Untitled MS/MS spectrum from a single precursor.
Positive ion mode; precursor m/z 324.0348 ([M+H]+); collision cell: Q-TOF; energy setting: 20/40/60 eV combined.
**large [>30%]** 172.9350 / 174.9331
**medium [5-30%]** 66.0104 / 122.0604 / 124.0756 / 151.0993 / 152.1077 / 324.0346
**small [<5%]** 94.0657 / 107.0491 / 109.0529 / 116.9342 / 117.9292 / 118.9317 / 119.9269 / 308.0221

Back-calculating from [M+H]+, 324.0348 - 1.0073 yields a neutral mass of 323.0275 Da.
Elemental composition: C13H14BrN3O2, +1.8 ppm, RDBE 8.
What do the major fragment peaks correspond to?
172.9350 C4H2BrN2O+, loss of C9H13NO
152.1077 C9H14NO+, loss of C4HBrN2O
151.0993 C9H13NO+, loss of C4H2BrN2O
124.0756 C7H10NO+, loss of C6H5BrN2O
122.0604 C7H8NO+, loss of C6H7BrN2O
107.0491 C7H7O+, loss of C6H8BrN3O
Compound: CCOc1ccc(NC(=O)c2[nH]ncc2Br)cc1C; Formula: C13H14BrN3O2
